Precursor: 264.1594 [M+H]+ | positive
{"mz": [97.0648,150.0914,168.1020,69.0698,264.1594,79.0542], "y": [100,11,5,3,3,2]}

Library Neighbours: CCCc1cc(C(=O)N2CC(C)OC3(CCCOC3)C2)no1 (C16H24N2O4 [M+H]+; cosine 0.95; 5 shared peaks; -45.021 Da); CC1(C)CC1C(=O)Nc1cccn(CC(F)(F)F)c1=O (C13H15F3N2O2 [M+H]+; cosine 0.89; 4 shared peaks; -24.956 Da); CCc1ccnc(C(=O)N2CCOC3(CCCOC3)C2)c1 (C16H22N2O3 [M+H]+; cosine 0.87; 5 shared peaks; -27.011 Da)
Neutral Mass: 263.1521
Candidate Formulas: C15H21NO3 (-0.1 ppm), C13H23F2NS (+0.7 ppm), C8H21N7OS (-2.7 ppm), C10H22ClN5O (+3.2 ppm), C12H22FNO4 (-4.4 ppm); 6 CHNOPSFCl formulas within 5 ppm
Formula: C15H21NO3
Smiles: COc1cc(CCO)ccc1NC(=O)C1CC1(C)C
Instrument: Orbitrap ID-X
Collision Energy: 20% (normalized)
